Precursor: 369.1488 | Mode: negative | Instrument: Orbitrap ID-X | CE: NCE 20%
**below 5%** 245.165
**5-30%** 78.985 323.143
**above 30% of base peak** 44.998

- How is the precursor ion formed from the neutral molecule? [M+HCOO]-
- Anyone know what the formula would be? C16H24N2O3S
- Assigned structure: Cc1cccc(N(CC(=O)NC2CCCC2)S(C)(=O)=O)c1C
